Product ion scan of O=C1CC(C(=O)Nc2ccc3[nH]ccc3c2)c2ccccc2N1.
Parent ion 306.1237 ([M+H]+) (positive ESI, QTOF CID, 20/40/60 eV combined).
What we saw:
S [30-100%]: m/z 128.0499 [C9H6N+],133.0764 [C8H9N2+],146.0606 [C9H8NO+]
M [5-30%]: m/z 91.0541 [C7H7+],101.0383 [C8H5+],116.0495 [C8H6N+],118.0653 [C8H8N+],132.0683 [C8H8N2+],288.1135 [C18H14N3O+],306.1243 [C18H16N3O2+]
W [0-5%]: m/z 77.0384 [C6H5+],106.0649 [C7H8N+],174.0550 [C10H8NO2+],260.1187 [C17H14N3+]
